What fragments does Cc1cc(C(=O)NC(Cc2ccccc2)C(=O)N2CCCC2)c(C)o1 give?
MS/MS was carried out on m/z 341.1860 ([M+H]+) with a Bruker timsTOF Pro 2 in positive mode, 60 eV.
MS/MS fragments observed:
strong (>30%): 123.044 [C7H7O2+]
medium (5-30%): 72.082 [C4H10N+] 81.034 [C5H5O+]
weak (<5%): 95.050 [C6H7O+]
